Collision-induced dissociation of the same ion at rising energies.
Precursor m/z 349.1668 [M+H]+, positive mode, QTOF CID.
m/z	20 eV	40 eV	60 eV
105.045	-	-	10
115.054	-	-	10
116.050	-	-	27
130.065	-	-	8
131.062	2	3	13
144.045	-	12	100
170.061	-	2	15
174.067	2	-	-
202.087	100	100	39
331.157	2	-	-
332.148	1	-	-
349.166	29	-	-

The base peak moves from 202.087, C12H12NO2+, at the lowest energy to 144.045, C9H6NO+, at the highest.
- Major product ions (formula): 202.087 C12H12NO2+; 170.061 C11H8NO+; 144.045 C9H6NO+; 131.062 C8H7N2+; 116.050 C8H6N+
- Formula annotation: C20H20N4O2
- Structural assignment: COCCn1cc(C(=O)NCc2cn3ccccc3n2)c2ccccc21
